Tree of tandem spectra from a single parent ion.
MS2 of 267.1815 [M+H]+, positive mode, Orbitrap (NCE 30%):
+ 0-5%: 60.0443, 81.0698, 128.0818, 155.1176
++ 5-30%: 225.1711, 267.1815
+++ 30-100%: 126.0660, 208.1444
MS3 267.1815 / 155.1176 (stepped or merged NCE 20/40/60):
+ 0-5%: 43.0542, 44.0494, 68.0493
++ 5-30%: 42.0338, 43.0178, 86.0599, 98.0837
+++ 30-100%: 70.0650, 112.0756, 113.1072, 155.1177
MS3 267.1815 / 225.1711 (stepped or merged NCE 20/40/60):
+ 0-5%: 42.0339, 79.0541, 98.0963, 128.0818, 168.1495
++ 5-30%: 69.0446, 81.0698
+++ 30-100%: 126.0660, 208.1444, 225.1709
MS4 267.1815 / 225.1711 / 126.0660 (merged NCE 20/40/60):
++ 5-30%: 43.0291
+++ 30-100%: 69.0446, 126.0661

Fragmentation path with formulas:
C13H23N4O2+, minus C2H2O gives C11H21N4O+, minus C6H13N gives C5H8N3O+
Chemical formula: C13H22N4O2
Connectivity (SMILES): CC(=O)NC1CCCCC1Cc1nn(C)c(=O)n1C
